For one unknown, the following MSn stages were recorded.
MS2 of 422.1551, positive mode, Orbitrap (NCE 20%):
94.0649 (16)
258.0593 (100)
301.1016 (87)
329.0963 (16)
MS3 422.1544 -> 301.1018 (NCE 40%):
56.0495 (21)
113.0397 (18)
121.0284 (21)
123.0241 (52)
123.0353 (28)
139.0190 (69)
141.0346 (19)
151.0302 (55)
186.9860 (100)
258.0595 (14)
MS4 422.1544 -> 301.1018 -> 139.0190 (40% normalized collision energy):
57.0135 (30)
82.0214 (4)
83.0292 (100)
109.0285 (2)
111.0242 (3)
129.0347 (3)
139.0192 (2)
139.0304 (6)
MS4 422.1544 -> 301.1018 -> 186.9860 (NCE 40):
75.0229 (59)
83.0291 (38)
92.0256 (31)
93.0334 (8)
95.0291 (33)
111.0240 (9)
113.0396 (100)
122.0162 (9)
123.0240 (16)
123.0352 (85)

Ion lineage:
C20H25FN3O4S+ -(C7H7NO)-> C13H18FN2O3S+ -(C6H14N2)-> C7H4FO3S+
ADDUCT	[M+H]+
FORMULA	C20H24FN3O4S
SMILES	c1ccccc1NC(=O)C(C)NC(=O)c1ccc(F)c(S(=O)(=O)N(CC)CC)c1
